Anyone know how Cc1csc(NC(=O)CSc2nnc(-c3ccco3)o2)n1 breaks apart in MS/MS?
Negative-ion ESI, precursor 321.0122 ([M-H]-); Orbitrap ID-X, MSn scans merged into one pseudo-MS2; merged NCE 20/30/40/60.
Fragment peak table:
41.0031 : 6 [C2HO-]
41.9983 : 63 [CNO-]
49.0083 : 7 [C4H-]
57.9755 : 97 [CNS-]
66.0097 : 79
67.0188 : 21 [C4H3O-]
79.0188 : 36
107.0250 : 11 [C5H3N2O-]
115.9809 : 47
135.0199 : 44 [C6H3N2O2-]
138.0130 : 100
150.0301 : 8
166.9915 : 27 [C6H3N2O2S-]
169.9843 : 5
247.0288 : 56
321.0107 : 23 [C12H9N4O3S2-]
